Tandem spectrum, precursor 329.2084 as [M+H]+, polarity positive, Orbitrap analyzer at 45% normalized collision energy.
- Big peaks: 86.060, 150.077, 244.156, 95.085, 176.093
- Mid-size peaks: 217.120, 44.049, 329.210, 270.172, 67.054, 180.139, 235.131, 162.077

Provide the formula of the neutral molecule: C17H24N6O
Top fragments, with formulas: 270.172 C15H20N5+, 244.156 C13H18N5+, 217.120 C10H13N6+, 176.093 C8H10N5+, 150.077 C6H8N5+, 95.085 C7H11+, 86.060 C4H8NO+, 44.049 C2H6N+
Structure, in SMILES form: CC(=O)N1CCN(c2ncnc3c2cnn3C)CC12CCCCC2
